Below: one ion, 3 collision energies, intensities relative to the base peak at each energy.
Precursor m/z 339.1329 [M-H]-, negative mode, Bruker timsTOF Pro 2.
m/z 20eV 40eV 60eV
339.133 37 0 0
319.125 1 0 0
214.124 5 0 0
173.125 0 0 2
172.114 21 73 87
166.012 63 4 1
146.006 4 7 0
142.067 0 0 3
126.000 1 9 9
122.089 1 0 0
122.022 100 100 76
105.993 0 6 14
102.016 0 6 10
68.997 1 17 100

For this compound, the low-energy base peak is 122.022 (C4H3F3N-) and the high-energy base peak is 68.997 (CF3-).
Main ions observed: 172.114 C12H14N-, 166.012 C5H3F3NO2-, 122.022 C4H3F3N-, 102.016 C4H2F2N-, 68.997 CF3-
Identify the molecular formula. C17H19F3N2O2
Suggested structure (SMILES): c12ccccc1C1(CCCC1)CN2C(=O)CC(=O)NCC(F)(F)F
